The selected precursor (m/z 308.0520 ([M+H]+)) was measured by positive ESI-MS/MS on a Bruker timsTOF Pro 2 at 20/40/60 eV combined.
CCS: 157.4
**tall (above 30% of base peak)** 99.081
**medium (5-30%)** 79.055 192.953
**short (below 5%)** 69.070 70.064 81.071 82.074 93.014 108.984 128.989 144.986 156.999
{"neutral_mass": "307.0445", "precursor_ion": "C12H16ClFNO3S+", "fragments": "192.953 C6H3ClFO2S+; 128.989 C6H3ClF+; 108.984 C6H2Cl+; 99.081 C6H11O+; 81.071 C6H9+", "formula": "C12H15ClFNO3S", "rdbe": "5", "groups": "sulfonamide, benzene ring, aryl fluoride, aryl chloride", "smiles": "CC(NS(=O)(=O)c1c(F)cccc1Cl)C1CCCO1"}
